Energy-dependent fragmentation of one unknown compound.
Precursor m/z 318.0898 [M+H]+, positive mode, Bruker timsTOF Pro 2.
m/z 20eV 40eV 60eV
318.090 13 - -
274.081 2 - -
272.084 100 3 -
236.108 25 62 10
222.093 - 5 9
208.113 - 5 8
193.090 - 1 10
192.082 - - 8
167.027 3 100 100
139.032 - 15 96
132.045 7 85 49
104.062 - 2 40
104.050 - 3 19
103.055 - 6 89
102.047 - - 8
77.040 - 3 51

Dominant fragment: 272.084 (C16H15ClNO+) at low energy, 167.027 (C9H8ClO+) at high energy.
Fragments: 272.084 C16H15ClNO+, 236.108 C16H14NO+, 193.090 C14H11N+, 167.027 C9H8ClO+, 139.032 C8H8Cl+, 132.045 C8H6NO+, 104.062 C8H8+, 104.050 C7H6N+
Formula: C17H16ClNO3
Smiles: C(C(=O)O)c1cccc(NC(=O)c2cc(C)c(C)cc2Cl)c1
